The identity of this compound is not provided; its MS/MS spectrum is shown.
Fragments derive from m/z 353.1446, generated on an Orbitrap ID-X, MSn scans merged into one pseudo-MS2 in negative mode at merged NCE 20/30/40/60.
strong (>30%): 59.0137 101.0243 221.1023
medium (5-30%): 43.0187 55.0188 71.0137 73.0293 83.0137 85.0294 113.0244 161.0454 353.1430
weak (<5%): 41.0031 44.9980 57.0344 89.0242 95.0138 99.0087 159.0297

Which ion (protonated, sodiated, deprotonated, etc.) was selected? [M-H]-
What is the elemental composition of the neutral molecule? C14H26O10
In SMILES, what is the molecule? CCCOC1OC(CO)C(O)C(O)C1OC1OCC(O)C(O)C1O
